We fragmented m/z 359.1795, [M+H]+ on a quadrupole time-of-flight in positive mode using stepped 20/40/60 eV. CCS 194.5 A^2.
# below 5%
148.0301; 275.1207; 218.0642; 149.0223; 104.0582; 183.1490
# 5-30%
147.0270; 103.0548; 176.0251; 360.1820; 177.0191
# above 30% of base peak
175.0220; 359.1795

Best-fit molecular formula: C20H26N2O2S
Any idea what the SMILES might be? Cc1ccc2sc(C(=O)N3CCN(C4CCOCC4)CC3C)cc2c1
